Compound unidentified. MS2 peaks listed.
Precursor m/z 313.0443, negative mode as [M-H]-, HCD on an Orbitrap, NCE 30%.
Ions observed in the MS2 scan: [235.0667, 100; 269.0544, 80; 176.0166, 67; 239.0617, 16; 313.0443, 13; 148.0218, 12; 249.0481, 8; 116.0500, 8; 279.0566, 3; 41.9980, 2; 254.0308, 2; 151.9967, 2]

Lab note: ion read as [M-H]-, so M = 313.0443 + 1.0073 = 314.0516 Da.
My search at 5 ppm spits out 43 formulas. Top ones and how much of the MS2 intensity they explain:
C8H15FN4O4S2 -1.0 ppm, 93%
C16H11FN2O2S -3.0 ppm, 100%
C7H13F2N6O2PS -3.4 ppm, 100%
Tied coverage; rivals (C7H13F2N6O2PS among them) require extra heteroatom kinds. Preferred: C16H11FN2O2S, -3.0 ppm, RDBE 12.
Interpreting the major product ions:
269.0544 C15H10FN2S-, loss of CO2
239.0617 C14H8FN2O-, loss of C2H2OS
235.0667 C15H8FN2-, loss of CH2O2S
176.0166 C9H6NOS-, loss of C7H4FNO
148.0218 C8H6NS-, loss of C8H4FNO2
116.0500 C8H6N-, loss of C8H4FNO2S
Proposed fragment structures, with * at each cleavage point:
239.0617 *N(c1cccc(F)c1)C1(*)C(=O)Nc2ccccc21
176.0166 *CSC1(*)C(=O)Nc2ccccc21
The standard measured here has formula C16H11FN2O2S and structure O=C1CSC2(C(=O)Nc3ccccc32)N1c1cccc(F)c1.
